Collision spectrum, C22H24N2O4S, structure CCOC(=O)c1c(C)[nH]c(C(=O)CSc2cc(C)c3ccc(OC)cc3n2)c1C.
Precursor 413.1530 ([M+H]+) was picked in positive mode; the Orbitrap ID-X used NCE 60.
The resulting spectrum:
above 30% of base peak:
218.0637 [C12H12NOS+] / 190.0865 [C11H12NO2+]
5-30%:
246.0586 [C13H12NO2S+] / 172.0760 [C11H10NO+] / 160.0885 / 152.0708 [C8H10NO2+] / 134.0602 [C8H8NO+]
below 5%:
205.0559 [C11H11NOS+] / 203.0403 [C11H9NOS+] / 202.0867 / 180.1023 [C10H14NO2+] / 180.0660 [C9H10NO3+] / 166.0501 [C8H8NO3+] / 116.0496 [C8H6N+]
